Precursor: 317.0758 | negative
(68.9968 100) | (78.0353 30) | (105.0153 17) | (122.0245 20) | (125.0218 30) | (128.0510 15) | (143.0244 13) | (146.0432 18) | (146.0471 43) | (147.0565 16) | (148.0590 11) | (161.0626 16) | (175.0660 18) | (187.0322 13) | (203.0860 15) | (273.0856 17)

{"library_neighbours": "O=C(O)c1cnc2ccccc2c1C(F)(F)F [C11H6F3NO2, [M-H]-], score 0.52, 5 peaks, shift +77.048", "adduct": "[M-H]-", "candidate_formulas": "C13H13F3N2O4 (+1.1 ppm), C10H14N4O8 (+6.0 ppm), C12H16F5O2P (+7.1 ppm), C16H18N2OS2 (-9.4 ppm); 73 CHNOPSFCl formulas within 10 ppm", "formula": "C13H13F3N2O4", "fragments": "125.0218 C4H4F3O-; 122.0245 C6H4NO2-; 105.0153 C4H3F2O-; 78.0353 C5H4N-; 68.9968 CF3-", "name": "rac-5-[(2R,3R)-3-methyl-2-(trifluoromethyl)morpholine-4-carbonyl]pyridine-2-carboxylic acid", "smiles": "CC1C(C(F)(F)F)OCCN1C(=O)c1ccc(C(=O)O)nc1", "instrument": "Bruker timsTOF Pro 2", "collision_energy": "40 eV", "ccs": "176.4"}
